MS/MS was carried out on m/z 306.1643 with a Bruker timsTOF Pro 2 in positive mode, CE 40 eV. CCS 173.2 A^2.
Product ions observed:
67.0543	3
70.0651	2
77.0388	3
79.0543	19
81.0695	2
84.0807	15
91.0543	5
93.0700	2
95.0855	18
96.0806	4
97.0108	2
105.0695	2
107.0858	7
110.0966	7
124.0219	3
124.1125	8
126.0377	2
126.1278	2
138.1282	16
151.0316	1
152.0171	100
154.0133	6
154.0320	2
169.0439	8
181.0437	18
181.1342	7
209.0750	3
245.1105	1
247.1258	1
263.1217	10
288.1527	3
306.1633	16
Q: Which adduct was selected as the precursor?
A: [M+H]+
Q: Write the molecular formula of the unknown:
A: C16H23N3OS
Q: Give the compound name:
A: 1-(2-cyclopropyl-1,3-thiazole-4-carbonyl)-1'-methyl-2,2'-bipyrrolidine
Q: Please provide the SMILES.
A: O=C(c1csc(C2CC2)n1)N1CCCC1C1CCCN1C
